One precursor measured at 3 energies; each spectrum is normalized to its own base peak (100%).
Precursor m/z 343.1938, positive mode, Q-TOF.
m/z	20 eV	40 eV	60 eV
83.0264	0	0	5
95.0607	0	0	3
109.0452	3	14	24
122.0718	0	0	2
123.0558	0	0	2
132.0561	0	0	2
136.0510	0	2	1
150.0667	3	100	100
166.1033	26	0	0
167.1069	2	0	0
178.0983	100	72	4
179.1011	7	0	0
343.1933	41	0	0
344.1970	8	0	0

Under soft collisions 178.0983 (C9H12N3O+) leads; under hard collisions 150.0667 (C7H8N3O+) leads.
- Give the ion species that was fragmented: [M+H]+
- For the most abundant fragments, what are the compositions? 178.0983 C9H12N3O+, 166.1033 C10H13FN+, 150.0667 C7H8N3O+, 109.0452 C7H6F+
- What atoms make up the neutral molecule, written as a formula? C19H23FN4O
- Record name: 3-(3-cyclobutyl-1-methyl-1H-pyrazol-5-yl)-1-cyclopropyl-1-[(2-fluorophenyl)methyl]urea
- Structure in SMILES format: Cn1nc(C2CCC2)cc1NC(=O)N(Cc1ccccc1F)C1CC1
